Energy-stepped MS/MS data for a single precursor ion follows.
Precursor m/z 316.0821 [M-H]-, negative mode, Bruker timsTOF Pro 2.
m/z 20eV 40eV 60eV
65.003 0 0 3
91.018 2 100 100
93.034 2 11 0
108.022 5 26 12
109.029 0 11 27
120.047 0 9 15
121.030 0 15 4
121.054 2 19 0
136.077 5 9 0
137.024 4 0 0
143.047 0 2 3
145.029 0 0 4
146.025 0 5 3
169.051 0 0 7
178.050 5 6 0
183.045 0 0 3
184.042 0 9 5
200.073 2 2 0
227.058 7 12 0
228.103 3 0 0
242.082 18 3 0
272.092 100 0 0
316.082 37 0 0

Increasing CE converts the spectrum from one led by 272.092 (C15H14NO4-) to one led by 91.018 (C6H3O-).
1. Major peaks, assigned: 272.092 C15H14NO4-, 242.082 C14H12NO3-, 121.054 C7H7NO-, 121.030 C7H5O2-, 120.047 C7H6NO-, 109.029 C6H5O2-, 108.022 C6H4O2-, 93.034 C6H5O-
2. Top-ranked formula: C16H15NO6
3. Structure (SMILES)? Cc1oc(CN(C)C(=O)c2cccc3c2OCO3)cc1C(=O)O
